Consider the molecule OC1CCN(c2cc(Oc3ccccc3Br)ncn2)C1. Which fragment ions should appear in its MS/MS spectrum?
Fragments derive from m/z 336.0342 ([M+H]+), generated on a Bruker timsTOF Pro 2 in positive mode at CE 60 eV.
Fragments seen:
strong (>30%): 70.0658 [C4H8N+] 104.0499 109.0402 154.9498 [C6H4Br+] 160.0396 171.0552 [C10H7N2O+] 181.9605 212.0831 [C12H10N3O+]
medium (5-30%): 77.0389 [C6H5+] 81.0452 [C4H5N2+] 119.0610 [C7H7N2+] 136.0510 [C6H6N3O+] 162.0669 [C8H8N3O+] 238.0985 [C14H12N3O+] 249.9735 [C10H7BrN2O+] 256.1088 [C14H14N3O2+]
